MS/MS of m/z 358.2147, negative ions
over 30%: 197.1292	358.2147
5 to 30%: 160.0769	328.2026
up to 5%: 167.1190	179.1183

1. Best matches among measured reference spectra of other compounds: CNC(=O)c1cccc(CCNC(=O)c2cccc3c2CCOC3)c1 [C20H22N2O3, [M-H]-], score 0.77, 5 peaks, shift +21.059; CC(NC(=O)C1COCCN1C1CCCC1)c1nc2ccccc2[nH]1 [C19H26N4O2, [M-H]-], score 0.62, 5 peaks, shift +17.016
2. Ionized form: [M-H]-
3. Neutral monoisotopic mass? 359.2209
4. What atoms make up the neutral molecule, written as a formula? C20H29N3O3
5. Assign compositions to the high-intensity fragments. 328.2026 C19H26N3O2-, 197.1292 C10H17N2O2-, 179.1183 C10H15N2O-, 167.1190 C9H15N2O-, 160.0769 C10H10NO-
6. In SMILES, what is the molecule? CNC(=O)c1cccc(CCNC(=O)C2COCCN2C2CCCC2)c1
7. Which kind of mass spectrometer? Bruker timsTOF Pro 2
8. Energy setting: 20 eV
9. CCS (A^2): 180.8
